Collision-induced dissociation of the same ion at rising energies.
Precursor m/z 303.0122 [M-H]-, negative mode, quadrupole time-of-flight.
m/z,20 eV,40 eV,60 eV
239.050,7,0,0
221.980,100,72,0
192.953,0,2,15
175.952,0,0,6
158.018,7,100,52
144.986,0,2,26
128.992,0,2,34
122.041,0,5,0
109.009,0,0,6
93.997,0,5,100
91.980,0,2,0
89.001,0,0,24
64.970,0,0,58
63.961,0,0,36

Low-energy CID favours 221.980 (C7H6ClFNO2S-), whereas high-energy CID favours 93.997 (CH4NO2S-).
- Can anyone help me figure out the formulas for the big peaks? 221.980 C7H6ClFNO2S-, 192.953 C6H3ClFO2S-, 93.997 CH4NO2S-, 64.970 HO2S-, 63.961 O2S-
- Neutral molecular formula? C10H10ClFN4O2S
- Write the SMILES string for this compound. CN(Cc1nnc[nH]1)S(=O)(=O)c1cc(F)cc(Cl)c1
